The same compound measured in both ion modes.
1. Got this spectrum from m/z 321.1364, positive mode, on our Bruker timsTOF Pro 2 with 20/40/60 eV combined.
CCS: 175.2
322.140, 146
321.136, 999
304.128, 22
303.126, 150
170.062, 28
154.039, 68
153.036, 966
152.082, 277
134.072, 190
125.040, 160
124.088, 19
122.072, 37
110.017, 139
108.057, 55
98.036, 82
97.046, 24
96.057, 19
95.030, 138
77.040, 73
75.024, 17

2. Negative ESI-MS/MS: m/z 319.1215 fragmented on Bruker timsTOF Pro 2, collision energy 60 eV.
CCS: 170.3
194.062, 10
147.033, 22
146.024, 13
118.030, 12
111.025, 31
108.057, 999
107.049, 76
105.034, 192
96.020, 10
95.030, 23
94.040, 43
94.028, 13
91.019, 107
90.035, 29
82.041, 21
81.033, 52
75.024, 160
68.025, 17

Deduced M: 320.1291 from 321.1364 as [M+H]+; 320.1288 from 319.1215 as [M-H]-.
formula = C15H17FN4O3
fragments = from the [M+H]+ precursor, 303.126 C15H16FN4O2+; 153.036 C8H6FO2+; 125.040 C7H6FO+; 95.030 C6H4F+
smiles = COc1cccc(C(=O)NCC2CCC(c3ncn[nH]3)O2)c1F
name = 2-fluoro-3-methoxy-N-{[(2R,5S)-5-(1H-1,2,4-triazol-5-yl)oxolan-2-yl]methyl}benzamide
